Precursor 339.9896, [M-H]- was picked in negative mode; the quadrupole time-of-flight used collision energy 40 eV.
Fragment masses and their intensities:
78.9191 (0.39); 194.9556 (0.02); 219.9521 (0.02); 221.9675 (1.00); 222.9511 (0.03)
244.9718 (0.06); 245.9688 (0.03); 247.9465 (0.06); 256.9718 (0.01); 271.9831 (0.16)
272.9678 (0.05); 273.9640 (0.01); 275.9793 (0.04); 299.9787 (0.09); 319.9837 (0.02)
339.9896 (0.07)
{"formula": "C13H10BrF2N3O", "groups": "amide, pyridine, aryl bromide", "name": "(1S,2S)-N-(6-bromo-1,8-naphthyridin-2-yl)-2-(difluoromethyl)cyclopropane-1-carboxamide", "smiles": "O=C(Nc1ccc2cc(Br)cnc2n1)C1CC1C(F)F"}
